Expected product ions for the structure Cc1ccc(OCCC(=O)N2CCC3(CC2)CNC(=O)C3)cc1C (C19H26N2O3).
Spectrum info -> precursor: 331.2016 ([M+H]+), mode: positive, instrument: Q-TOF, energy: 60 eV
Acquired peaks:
<peaks>
(77.039 24) (C6H5+)
(79.055 29) (C6H7+)
(80.050 21) (C5H6N+)
(82.065 41) (C5H8N+)
(94.066 41) (C6H8N+)
(95.086 23) (C7H11+)
(96.081 49) (C6H10N+)
(105.071 59) (C8H9+)
(110.060 27) (C6H8NO+)
(110.097 26) (C7H12N+)
(113.072 27)
(139.088 49) (C7H11N2O+)
(155.119 100) (C8H15N2O+)
(181.098 28) (C9H13N2O2+)
(181.134 39) (C10H17N2O+)
(209.129 23) (C11H17N2O2+)
</peaks>
